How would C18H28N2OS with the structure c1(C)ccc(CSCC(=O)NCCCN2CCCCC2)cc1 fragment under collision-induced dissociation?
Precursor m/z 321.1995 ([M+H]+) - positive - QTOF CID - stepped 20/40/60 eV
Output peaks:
77.039 5 C6H5+
79.055 5 C6H7+
98.097 2 C6H12N+
103.055 5 C8H7+
105.070 74 C8H9+
236.111 29 C13H18NOS+
321.201 100 C18H29N2OS+
CCS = 174.2
